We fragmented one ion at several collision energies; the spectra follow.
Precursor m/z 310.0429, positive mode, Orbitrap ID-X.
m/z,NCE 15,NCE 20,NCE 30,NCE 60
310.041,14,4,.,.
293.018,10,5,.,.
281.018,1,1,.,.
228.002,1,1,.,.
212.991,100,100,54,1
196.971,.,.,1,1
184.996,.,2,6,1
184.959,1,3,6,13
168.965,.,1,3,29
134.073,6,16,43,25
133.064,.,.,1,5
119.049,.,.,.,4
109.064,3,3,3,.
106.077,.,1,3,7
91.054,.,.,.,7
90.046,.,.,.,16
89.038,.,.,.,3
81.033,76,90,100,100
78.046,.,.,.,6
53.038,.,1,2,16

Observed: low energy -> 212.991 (C9H10BrO+) base peak; high energy -> 81.033 (C5H5O+) base peak.
1. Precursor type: [M+H]+
2. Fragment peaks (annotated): 212.991 C9H10BrO+, 184.959 C7H6BrO+, 168.965 C7H6Br+, 134.073 C9H10O+, 90.046 C7H6+, 81.033 C5H5O+, 53.038 C4H5+
3. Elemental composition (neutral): C14H16BrNO2
4. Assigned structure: CCOc1ccc(Br)cc1CNCc1ccco1
